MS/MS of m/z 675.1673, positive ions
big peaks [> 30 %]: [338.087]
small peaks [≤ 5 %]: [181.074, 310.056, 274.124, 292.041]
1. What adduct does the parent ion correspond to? [2M+H]+
2. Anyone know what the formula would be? C13H17F2NO5S
3. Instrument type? Bruker timsTOF Pro 2
4. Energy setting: 20 eV
5. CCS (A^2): 238.5
